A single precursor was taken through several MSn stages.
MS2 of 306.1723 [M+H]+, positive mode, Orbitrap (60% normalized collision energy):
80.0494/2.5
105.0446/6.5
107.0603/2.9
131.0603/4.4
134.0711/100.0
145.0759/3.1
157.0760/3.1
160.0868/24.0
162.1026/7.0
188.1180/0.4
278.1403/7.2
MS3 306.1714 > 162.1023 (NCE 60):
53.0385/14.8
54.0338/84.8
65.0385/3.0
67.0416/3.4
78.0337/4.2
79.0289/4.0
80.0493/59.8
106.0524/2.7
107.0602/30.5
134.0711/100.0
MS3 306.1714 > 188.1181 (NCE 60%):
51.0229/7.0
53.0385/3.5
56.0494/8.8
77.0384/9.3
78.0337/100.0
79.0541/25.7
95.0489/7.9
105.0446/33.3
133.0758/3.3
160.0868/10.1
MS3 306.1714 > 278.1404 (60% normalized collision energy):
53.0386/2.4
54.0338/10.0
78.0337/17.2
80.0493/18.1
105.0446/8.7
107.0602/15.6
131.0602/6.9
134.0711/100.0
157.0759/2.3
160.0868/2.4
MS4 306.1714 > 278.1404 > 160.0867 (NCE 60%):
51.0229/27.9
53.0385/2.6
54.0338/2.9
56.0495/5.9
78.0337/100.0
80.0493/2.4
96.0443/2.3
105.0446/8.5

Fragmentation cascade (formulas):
C18H20N5+ -(C9H8N2)-> C9H12N3+
C18H20N5+ -(C7H6N2)-> C11H14N3+
C18H20N5+ -(C2H4)-> C16H16N5+ -(C7H6N2)-> C9H10N3+
formula: C18H19N5
smiles: c1ccc2c(c1)ncn2C1CN(c2cc(C3CCC3)ncn2)C1
